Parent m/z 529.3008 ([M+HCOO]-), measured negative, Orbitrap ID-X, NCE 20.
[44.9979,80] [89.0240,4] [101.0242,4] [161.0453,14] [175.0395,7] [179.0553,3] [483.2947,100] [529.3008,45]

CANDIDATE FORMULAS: C28H41FN4S (-2.1 ppm), C26H44O8 (-2.1 ppm), C23H44F3N2O3P (-3.2 ppm); 49 CHNOPSFCl formulas within 5 ppm
FORMULA: C26H44O8
PRECURSOR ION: C27H45O10-
FRAGMENTS: 483.2947 C26H43O8-, 161.0453 C6H9O5-, 101.0242 C4H5O3-, 89.0240 C3H5O3-, 44.9979 CHO2-
RDBE: 5
SMILES: C(CC1C(=C)C(OC2OC(CO)C(O)C(O)C2O)CC2C(C)(C)C(O)CCC12C)C(C)=CCO
REPORTED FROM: Acanthospermum hispidum
